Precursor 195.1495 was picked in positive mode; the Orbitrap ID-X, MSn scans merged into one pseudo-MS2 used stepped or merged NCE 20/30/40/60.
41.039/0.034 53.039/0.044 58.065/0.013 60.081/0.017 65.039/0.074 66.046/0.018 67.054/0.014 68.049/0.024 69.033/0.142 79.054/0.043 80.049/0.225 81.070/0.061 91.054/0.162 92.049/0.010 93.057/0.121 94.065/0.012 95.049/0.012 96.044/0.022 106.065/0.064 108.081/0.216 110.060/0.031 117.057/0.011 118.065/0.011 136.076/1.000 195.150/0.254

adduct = [M]+
formula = C11H19N2O+
neutral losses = C3H9N (trimethylamine) to 136.076
class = N-alkylpyrrolidines
smiles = C[N+](C)(C)CC#CCN1CCCC1=O
name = Oxotremorine M
